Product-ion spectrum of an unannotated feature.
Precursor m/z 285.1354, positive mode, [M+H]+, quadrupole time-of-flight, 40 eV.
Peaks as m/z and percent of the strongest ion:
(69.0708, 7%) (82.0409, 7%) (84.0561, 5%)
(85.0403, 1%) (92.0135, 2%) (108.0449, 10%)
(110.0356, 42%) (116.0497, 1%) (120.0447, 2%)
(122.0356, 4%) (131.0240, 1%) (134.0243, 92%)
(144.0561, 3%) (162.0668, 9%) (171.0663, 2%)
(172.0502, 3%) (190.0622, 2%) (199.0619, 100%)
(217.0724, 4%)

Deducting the [M+H]+ adduct from the precursor gives 285.1354 - 1.0073 = 284.1281 Da.
Mass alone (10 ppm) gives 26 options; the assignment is C15H16N4O2, error +2.8 ppm, RDBE 10.
How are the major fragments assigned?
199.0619 C10H7N4O+, loss of C5H10O
162.0668 C8H8N3O+, loss of C7H9NO
134.0243 C7H4NO2+, loss of C8H13N3
110.0356 C4H4N3O+, loss of C11H13NO
108.0449 C6H6NO+, loss of C9H11N3O
The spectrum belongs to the C15H16N4O2 compound N(C(=O)c1cc(C#N)oc1C)c1ccnn1C(C)C1CC1.
